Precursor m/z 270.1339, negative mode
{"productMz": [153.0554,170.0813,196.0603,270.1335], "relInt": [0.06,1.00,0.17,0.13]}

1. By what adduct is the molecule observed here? [M-H]-
2. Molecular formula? C13H21NO5
3. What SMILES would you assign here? N1(C(=O)OC(C)(C)C)C2CCC(C(O)C2)C1C(=O)O
4. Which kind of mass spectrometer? Orbitrap ID-X
5. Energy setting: 45% (normalized)
